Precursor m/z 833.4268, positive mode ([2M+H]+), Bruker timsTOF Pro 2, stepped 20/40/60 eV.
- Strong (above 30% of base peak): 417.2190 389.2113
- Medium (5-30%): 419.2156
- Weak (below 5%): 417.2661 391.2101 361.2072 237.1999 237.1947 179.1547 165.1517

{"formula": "C21H29ClN6O", "groups": "amide; tertiary amine; benzene ring; piperidine; aryl chloride", "smiles": "CCC(C(=O)N1CCCC2(CCN(C)CC2)C1)n1nnc(-c2ccc(Cl)cc2)n1"}
